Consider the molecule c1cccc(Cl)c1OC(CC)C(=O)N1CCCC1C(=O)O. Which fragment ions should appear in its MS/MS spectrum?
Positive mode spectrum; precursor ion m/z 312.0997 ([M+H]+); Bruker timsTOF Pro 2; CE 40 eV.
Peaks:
strong (>30%): 141.011 169.042
medium (5-30%): 70.067 99.001 105.071 111.001 113.016 114.055 116.071 126.995 129.011 134.073
CCS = 166.3
